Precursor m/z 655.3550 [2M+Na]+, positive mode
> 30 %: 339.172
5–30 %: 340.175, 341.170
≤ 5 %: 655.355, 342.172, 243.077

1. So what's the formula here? C15H28N2O3S
2. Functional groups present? amide, sulfonamide, piperidine
3. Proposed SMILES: C(=O)(CS(=O)(=O)NC1CCC(C)CC1)N1CCCC(C)C1
4. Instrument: Bruker timsTOF Pro 2
5. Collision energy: 20/40/60 eV combined
6. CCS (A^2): 265.1
